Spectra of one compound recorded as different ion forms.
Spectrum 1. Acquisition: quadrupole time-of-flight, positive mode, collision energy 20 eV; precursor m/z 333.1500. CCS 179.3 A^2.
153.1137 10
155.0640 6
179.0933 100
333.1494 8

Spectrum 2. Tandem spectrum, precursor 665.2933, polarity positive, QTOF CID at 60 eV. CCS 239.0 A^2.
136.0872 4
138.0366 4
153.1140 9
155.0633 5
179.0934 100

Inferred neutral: 332.1427 from 333.1500 as [M+H]+; 332.1430 from 665.2933 as [2M+H]+
FORMULA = C15H20N6OS
FRAGMENTS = from the [2M+H]+ precursor, 179.0934 C8H11N4O+, 155.0633 C7H11N2S+, 153.1140 C7H13N4+, 138.0366 C7H8NS+, 136.0872 C7H10N3+
SMILES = O=C(NCCc1nnc2n1CCC2)NCc1csc(C2CC2)n1
NAME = 1-[(2-cyclopropyl-1,3-thiazol-4-yl)methyl]-3-(2-{5H,6H,7H-pyrrolo[2,1-c][1,2,4]triazol-3-yl}ethyl)urea
